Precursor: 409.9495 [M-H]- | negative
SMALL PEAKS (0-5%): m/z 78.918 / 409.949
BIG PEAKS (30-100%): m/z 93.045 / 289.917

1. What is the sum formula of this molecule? C15H15Br2N3O
2. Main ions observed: 289.917 C9H10Br2N-; 93.045 C5H5N2-; 78.918 Br-
3. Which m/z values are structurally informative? 78.918 = bromide
4. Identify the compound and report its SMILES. c1(NC(=O)Nc2cccnc2)c(Br)cc(C(C)C)cc1Br
5. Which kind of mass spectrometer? Orbitrap ID-X
6. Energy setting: 20% (normalized)
